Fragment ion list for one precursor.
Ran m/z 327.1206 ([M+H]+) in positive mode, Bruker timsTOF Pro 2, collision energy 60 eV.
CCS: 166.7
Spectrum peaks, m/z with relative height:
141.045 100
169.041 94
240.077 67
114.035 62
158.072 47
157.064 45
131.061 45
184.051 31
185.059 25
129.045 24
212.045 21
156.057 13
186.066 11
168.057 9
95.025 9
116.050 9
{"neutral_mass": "326.1127", "precursor_ion": "C15H15N6O3+", "fragments": "240.077 C13H10N3O2+, 169.041 C10H5N2O+, 141.045 C9H5N2+", "formula": "C15H14N6O3", "rdbe": "12", "groups": "carboxylic acid; amide; benzene ring; pyrazole", "smiles": "O=C(CCn1cncn1)Nc1cccc(-n2ccc(C(=O)O)n2)c1"}
